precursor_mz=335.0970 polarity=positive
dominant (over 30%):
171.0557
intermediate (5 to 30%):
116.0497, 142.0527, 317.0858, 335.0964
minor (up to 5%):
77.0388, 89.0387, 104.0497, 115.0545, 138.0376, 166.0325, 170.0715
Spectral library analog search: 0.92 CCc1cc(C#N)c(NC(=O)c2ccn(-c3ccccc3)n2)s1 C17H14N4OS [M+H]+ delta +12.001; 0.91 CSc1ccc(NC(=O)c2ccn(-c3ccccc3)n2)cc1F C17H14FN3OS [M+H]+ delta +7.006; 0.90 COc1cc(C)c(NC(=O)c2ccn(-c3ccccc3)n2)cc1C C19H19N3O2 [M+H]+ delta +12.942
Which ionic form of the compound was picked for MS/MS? [M+H]+
Elemental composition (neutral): C18H14N4OS
Identify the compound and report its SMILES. N#Cc1c(NC(=O)c2ccn(-c3ccccc3)n2)sc2c1CCC2
Instrument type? Bruker timsTOF Pro 2
Collision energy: 20/40/60 eV combined
CCS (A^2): 182.8
